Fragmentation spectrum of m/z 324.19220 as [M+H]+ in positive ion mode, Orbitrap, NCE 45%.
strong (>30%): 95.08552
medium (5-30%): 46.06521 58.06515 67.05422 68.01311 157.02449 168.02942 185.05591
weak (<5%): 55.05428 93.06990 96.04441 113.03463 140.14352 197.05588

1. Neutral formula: C16H25N3O4
2. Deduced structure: CCOC(=O)c1cc(C(=O)NCC2(CN(C)C)CCCC2)on1
